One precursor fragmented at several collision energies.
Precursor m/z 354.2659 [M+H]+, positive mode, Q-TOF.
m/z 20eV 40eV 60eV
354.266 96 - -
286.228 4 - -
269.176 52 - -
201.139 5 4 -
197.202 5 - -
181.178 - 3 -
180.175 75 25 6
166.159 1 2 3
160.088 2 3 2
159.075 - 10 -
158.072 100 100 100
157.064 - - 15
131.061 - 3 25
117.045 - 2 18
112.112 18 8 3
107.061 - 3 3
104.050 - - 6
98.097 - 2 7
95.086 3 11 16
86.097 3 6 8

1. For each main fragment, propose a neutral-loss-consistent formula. 269.176 C16H21N4+; 180.175 C12H22N+; 158.072 C9H8N3+; 157.064 C9H7N3+; 117.045 C7H5N2+; 112.112 C7H14N+; 95.086 C7H11+
2. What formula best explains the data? C21H31N5
3. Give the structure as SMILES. c1cncc(C(NCC2(N3CCCCC3)CCCCC2)c2ncc[nH]2)c1
